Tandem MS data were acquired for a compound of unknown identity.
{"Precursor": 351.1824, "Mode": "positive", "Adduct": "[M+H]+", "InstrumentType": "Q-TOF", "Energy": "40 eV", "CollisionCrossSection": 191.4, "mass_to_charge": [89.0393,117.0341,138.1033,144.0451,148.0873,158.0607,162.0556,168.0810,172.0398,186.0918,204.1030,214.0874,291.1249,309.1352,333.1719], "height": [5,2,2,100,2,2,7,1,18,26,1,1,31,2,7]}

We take [M+H]+, so the intact neutral weighs 351.1824 - 1.0073 = 350.1751 Da.
The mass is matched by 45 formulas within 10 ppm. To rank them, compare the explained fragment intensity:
C17H23FN4O3 -0.8 ppm, 100%
C11H24FN8O2P +2.1 ppm, 100%
C18H27N2O3P -2.3 ppm, 100%
C20H22N4O2 +2.4 ppm, 100%
C12H24ClFN8O +1.6 ppm, 98%
Rather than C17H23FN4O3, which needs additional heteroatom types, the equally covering C20H22N4O2 is selected (+2.4 ppm, RDBE 12).
Subformula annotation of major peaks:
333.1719 C20H21N4O+, loss of water (H2O)
291.1249 C17H15N4O+, loss of C3H8O
186.0918 C12H12NO+, loss of C8H11N3O
172.0398 C10H6NO2+, loss of C10H17N3
144.0451 C9H6NO+, loss of C11H17N3O
Fragment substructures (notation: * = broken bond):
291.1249 *c1nc(C(=O)Nc2cc3n(n2)CCCC3)cc2ccccc12
186.0918 *c1cc2ccccc2c(OCCC)n1
172.0398 *Oc1nc(C(*)=O)cc2ccccc12
144.0451 *Oc1nc(*)cc2ccccc12
Identity: 1-propoxy-N-{4H,5H,6H,7H-pyrazolo[1,5-a]pyridin-2-yl}isoquinoline-3-carboxamide, C20H22N4O2, structure CCCOc1nc(C(=O)Nc2cc3n(n2)CCCC3)cc2ccccc12.
